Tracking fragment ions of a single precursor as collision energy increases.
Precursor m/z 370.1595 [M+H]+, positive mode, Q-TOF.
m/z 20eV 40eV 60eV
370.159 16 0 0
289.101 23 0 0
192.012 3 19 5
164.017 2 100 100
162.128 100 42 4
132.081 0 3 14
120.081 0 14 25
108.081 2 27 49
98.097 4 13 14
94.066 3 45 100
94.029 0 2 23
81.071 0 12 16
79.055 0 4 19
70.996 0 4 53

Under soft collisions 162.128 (C11H16N+) leads; under hard collisions 94.066 (C6H8N+) leads.
Which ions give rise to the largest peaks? 289.101 C15H17N2O2S+, 192.012 C9H6NO2S+, 164.017 C8H6NOS+, 162.128 C11H16N+, 132.081 C9H10N+, 120.081 C8H10N+, 108.081 C7H10N+, 98.097 C6H12N+. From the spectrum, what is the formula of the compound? C20H23N3O2S. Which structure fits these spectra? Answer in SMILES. Cn1cccc1C1CCCCCN1C(=O)Cc1csc(-c2ccoc2)n1.
